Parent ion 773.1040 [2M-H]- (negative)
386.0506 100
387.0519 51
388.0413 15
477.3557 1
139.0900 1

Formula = C14H17N3O6S2
Smiles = N(c1cc(C(=O)OCC)n[nH]1)S(=O)(=O)c1ccc(S(=O)(=O)CC)cc1
Instrument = Bruker timsTOF Pro 2
Collision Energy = 40 eV
Ccs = 255.7
